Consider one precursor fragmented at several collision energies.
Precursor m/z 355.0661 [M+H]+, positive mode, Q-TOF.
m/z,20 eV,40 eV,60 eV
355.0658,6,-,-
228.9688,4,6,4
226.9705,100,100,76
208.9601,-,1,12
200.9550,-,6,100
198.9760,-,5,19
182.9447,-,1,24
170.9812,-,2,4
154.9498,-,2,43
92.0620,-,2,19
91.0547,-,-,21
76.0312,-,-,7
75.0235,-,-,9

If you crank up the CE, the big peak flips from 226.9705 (C9H8BrO2+) to 200.9550 (C7H6BrO2+).
Fragments: 226.9705 C9H8BrO2+, 208.9601 C9H6BrO+, 200.9550 C7H6BrO2+, 198.9760 C8H8BrO+, 182.9447 C7H4BrO+, 154.9498 C6H4Br+, 92.0620 C7H8+, 91.0547 C7H7+
Formula: C15H19BrN2O3
Smiles: CC1CC(=O)NCCN1Cc1cc2c(cc1Br)OCCO2
